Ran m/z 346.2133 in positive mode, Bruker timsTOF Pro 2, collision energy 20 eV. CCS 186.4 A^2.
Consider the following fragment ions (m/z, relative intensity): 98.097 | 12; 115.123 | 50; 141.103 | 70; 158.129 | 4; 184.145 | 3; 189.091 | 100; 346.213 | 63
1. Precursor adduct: [M+H]+
2. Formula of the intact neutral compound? C19H27N3O3
3. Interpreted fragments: 189.091 C12H13O2+; 141.103 C7H13N2O+; 115.123 C6H15N2+
4. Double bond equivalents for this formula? 8
5. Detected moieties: methoxy; tertiary amine; urea; benzene ring; piperidine; furan
6. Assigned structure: COc1ccc2oc(C(C)NC(=O)NC3CCN(C)CC3)c(C)c2c1
